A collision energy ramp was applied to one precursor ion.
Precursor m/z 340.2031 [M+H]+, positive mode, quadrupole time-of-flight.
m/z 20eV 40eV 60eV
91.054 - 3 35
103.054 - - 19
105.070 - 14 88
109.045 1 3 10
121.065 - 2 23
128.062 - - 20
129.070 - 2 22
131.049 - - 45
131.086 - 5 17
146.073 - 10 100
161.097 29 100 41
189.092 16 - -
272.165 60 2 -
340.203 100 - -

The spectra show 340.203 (C20H26N3O2+) as the strongest signal at low energy, with 146.073 (C8H8N3+) taking its place at high energy.
Q: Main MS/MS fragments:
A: 272.165 C17H22NO2+; 189.092 C12H13O2+; 161.097 C11H13O+; 146.073 C8H8N3+; 131.086 C10H11+; 131.049 C9H7O+; 129.070 C10H9+; 128.062 C10H8+
Q: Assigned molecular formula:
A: C20H25N3O2
Q: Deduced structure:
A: COc1cc(C2(C(=O)N3CCCC(n4ccnc4)C3)CC2)ccc1C
